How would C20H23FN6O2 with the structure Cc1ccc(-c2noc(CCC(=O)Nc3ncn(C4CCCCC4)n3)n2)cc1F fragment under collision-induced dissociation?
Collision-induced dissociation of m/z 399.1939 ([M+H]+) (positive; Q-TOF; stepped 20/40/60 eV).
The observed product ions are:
85.0515=0.18;97.0512=0.03;109.0455=0.05;111.0308=0.04;121.0518=0.13;139.0623=0.26;151.0676=0.19;162.0723=0.18;163.0711=0.03;167.0574=0.21;167.1299=0.15;188.0516=0.04;205.0780=0.69;233.0726=0.53;317.1165=0.24;399.1949=1.00
CCS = 195.8
